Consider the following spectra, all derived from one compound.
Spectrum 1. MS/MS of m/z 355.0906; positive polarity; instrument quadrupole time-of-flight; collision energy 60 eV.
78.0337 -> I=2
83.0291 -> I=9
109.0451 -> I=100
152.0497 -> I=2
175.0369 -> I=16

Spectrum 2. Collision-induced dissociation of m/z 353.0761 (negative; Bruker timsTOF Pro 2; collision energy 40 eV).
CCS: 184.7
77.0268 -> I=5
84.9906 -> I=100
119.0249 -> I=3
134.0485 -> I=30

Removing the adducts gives 354.0833 from 355.0906 as [M+H]+; 354.0834 from 353.0761 as [M-H]-.
Formula: C16H13F3N2O4. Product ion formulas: from the [M-H]- precursor, 134.0485 C7H6N2O-; 119.0249 C6H3N2O-; 84.9906 CF3O-; 77.0268 C5H3N-. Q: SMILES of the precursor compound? c1(C(=O)N(C)Cc2ccccc2OC(F)(F)F)ccc(C(=O)O)nc1. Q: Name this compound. 5-[methyl({[2-(trifluoromethoxy)phenyl]methyl})carbamoyl]pyridine-2-carboxylic acid.
